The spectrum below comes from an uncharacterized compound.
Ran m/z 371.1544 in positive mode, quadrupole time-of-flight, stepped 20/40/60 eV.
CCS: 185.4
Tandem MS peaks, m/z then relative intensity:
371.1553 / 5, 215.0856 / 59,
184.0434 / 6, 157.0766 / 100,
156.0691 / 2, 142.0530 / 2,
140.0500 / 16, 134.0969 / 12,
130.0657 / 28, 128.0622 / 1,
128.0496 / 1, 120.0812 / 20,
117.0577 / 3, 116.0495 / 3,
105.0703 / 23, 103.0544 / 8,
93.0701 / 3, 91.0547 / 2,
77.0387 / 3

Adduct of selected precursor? [M+H]+. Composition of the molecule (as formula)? C19H22N4O2S. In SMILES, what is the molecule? CNS(=O)(=O)Cc1ccccc1CNCc1c[nH]nc1-c1ccccc1. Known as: N-methyl-1-[2-({[(3-phenyl-1H-pyrazol-4-yl)methyl]amino}methyl)phenyl]methanesulfonamide.
